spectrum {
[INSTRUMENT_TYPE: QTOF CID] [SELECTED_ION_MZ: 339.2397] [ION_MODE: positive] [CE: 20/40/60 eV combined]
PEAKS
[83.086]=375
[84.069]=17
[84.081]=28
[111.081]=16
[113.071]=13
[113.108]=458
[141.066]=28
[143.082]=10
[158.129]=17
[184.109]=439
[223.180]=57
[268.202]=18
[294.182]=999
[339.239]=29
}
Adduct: [M+H]+
Formula: C17H30N4O3
Smiles: CCNC(=O)NC(=O)C(C)N1CCN(C(=O)C2CCCCC2)CC1
Name: 1-[2-(4-cyclohexanecarbonylpiperazin-1-yl)propanoyl]-3-ethylurea
